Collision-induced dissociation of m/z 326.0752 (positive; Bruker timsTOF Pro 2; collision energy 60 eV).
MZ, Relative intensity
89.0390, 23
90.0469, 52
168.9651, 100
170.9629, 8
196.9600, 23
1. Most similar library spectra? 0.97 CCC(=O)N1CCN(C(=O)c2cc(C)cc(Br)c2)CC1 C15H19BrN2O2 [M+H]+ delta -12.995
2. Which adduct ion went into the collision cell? [M+H]+
3. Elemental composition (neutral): C15H20BrNO2
4. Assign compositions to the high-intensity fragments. 196.9600 C8H6BrO+; 168.9651 C7H6Br+; 90.0469 C7H6+; 89.0390 C7H5+
5. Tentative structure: Cc1cc(Br)cc(C(=O)N2CCC(C)(CO)CC2)c1
6. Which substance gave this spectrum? [1-(3-bromo-5-methylbenzoyl)-4-methylpiperidin-4-yl]methanol
